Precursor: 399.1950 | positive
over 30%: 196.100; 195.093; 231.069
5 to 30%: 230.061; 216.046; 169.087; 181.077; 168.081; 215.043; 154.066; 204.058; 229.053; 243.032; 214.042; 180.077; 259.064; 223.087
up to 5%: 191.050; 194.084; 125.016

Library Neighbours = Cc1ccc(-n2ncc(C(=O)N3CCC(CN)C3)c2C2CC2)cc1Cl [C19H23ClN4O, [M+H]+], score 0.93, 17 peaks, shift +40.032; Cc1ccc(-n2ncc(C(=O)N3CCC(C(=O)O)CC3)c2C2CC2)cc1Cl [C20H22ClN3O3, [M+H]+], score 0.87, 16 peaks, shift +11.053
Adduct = [M+H]+
Candidate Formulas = C19H30N2O5S (+0.5 ppm), C22H27ClN4O (+1.0 ppm), C21H32Cl2N2O (-3.6 ppm), C21H32FO2PS (+8.2 ppm); 93 CHNOPSFCl formulas within 10 ppm
Formula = C22H27ClN4O
Fragments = 231.069 C13H12ClN2+, 196.100 C13H12N2+, 181.077 C12H9N2+
Diagnostic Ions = 125.016 = chlorobenzyl
Smiles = Cc1ccc(-n2ncc(C(=O)NCC3CCN(C4CC4)C3)c2C2CC2)cc1Cl
Instrument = Bruker timsTOF Pro 2
Collision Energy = 60 eV
Ccs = 202.8
